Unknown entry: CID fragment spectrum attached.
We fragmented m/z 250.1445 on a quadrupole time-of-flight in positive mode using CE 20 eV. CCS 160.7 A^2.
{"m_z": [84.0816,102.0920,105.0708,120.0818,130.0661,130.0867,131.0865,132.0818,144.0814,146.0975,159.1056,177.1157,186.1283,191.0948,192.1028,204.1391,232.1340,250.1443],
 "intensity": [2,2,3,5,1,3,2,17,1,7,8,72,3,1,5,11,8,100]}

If [M+H]+ is correct, the neutral compound is 250.1445 - 1.0073 = 249.1372 Da.
10 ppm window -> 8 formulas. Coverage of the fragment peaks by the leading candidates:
C14H19NO3 +2.9 ppm, 100%
C12H16FN5 -7.0 ppm, 87%
C8H20N5O2P +7.1 ppm, 93%
C7H16FN7O2 +9.1 ppm, 98%
Fragment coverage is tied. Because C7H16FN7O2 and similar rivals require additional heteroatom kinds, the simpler C14H19NO3 is chosen (+2.9 ppm; RDBE 6).
Proposed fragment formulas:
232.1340 C14H18NO2+, loss of water (H2O)
204.1391 C13H18NO+, loss of formic acid (or H2O + CO) (CH2O2)
177.1157 C11H15NO+, loss of C3H5O2
159.1056 C11H13N+, loss of C3H7O3
146.0975 C10H12N+, loss of C4H8O3
132.0818 C9H10N+, loss of C5H10O3
120.0818 C8H10N+, loss of C6H10O3
Annotated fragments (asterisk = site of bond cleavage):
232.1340 *C(=O)C(C)N1CC(C)OC(c2ccccc2)C1
204.1391 *C(C)N1CC(C)OC(c2ccccc2)C1
177.1157 *N1CC(C)OC(c2ccccc2)C1
Match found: C14H19NO3 / CC1CN(C(C)C(=O)O)CC(c2ccccc2)O1
